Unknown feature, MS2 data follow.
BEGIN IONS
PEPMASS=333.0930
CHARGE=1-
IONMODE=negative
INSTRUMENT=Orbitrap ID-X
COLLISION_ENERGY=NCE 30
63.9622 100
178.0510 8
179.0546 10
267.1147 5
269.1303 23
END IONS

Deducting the [M-H]- adduct from the precursor gives 333.0930 + 1.0073 = 334.1003 Da.
Filtering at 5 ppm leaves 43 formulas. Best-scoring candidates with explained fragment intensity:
C13H19FN2O5S +1.2 ppm, 100%
C9H24ClN4O3PS +2.2 ppm, 95%
C8H20ClFN6O3S +3.8 ppm, 100%
C16H18N2O4S +4.6 ppm, 100%
Candidate C16H18N2O4S preferred (+4.6 ppm, RDBE 9); candidates such as C13H19FN2O5S achieve the same coverage only with more heteroatom kinds.
Proposed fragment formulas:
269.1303 C16H17N2O2-, loss of sulfur dioxide (O2S)
267.1147 C16H15N2O2-, loss of H2O2S
63.9622 O2S-, loss of C16H17N2O2
With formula C16H18N2O4S, the structure that explains the spectrum is Cc1cc(C(=O)Nc2ccc(N3CCCS3(=O)=O)cc2)c(C)o1.
